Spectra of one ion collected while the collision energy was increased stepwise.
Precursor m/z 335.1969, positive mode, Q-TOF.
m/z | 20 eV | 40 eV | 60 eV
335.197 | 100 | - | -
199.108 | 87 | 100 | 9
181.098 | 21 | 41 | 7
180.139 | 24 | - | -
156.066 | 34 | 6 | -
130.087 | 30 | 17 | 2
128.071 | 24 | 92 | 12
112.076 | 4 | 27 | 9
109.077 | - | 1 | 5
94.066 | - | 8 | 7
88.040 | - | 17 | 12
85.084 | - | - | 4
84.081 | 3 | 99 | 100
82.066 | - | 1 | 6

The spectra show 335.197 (C18H27N2O4+) as the strongest signal at low energy, with 84.081 (C5H10N+) taking its place at high energy.
Question: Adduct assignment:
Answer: [M+H]+
Question: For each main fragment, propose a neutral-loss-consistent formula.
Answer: 199.108 C9H15N2O3+; 181.098 C9H13N2O2+; 180.139 C11H18NO+; 156.066 C7H10NO3+; 130.087 C6H12NO2+; 128.071 C6H10NO2+; 112.076 C6H10NO+; 88.040 C3H6NO2+
Question: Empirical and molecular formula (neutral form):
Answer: C18H26N2O4
Question: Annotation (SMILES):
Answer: CC(C)c1ccccc1OCCNC(=O)N1CCCC(C(=O)O)C1
